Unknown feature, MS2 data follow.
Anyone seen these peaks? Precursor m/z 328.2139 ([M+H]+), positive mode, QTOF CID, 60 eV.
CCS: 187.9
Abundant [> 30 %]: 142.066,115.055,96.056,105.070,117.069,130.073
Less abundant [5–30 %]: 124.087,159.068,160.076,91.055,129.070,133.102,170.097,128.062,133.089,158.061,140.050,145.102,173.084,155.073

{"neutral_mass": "327.2059", "fragments": "142.066 C10H8N+; 117.069 C9H9+; 115.055 C9H7+; 105.070 C8H9+; 96.056 C4H6N3+", "formula": "C18H25N5O", "groups": "urea; benzene ring", "smiles": "CCc1ccc2c(c1)CCN(C(=O)NCc1nn(CC)nc1C)C2"}
